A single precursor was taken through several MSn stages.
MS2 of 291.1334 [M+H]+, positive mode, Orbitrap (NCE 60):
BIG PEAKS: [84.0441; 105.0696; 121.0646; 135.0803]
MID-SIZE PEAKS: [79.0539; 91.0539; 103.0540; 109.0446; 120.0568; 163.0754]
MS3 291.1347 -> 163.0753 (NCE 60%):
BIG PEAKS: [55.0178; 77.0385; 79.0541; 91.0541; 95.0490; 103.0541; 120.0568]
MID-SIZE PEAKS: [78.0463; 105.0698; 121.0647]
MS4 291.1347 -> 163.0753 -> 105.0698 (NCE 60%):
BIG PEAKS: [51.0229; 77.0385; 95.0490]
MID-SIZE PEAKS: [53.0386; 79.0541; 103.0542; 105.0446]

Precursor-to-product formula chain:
C15H19N2O4+ -(C5H8N2O2)-> C10H11O2+ -(C2H2O2)-> C8H9+
Formula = C15H18N2O4
Smiles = COc1cccc(CCC(=O)NC2CCC(=O)NC2=O)c1
